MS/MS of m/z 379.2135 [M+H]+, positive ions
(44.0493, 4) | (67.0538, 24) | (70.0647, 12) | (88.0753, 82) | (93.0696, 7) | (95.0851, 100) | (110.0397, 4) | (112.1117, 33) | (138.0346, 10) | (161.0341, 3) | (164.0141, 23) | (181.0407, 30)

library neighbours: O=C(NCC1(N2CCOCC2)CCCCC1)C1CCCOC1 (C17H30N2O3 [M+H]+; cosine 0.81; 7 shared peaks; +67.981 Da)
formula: C19H27FN4O3
groups: amide, tertiary amine, urea, benzene ring, morpholine, aryl fluoride
smiles: NC(=O)c1ccc(F)c(NC(=O)NCC2(N3CCOCC3)CCCCC2)c1
instrument: Orbitrap ID-X
collision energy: 60% (normalized)
